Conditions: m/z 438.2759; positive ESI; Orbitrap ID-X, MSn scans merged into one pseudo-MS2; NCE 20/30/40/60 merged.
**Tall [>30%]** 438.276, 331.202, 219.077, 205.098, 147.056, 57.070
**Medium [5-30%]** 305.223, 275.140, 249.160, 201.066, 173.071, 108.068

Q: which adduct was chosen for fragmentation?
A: [M+H]+
Q: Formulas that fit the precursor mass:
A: C13H34F3N9O4 (+0.1 ppm), C26H35N3O3 (+1.8 ppm), C17H40N7O2PS (-3.6 ppm), C21H44ClN3S2 (+4.8 ppm); 31 CHNOPSFCl formulas within 5 ppm
Q: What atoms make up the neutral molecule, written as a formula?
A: C26H35N3O3
Q: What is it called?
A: IDO-IN-4
Q: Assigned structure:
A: Cc1ccc(NC(=O)Nc2cc(C3CC3C(=O)O)ccc2N(CC(C)C)CC(C)C)cc1
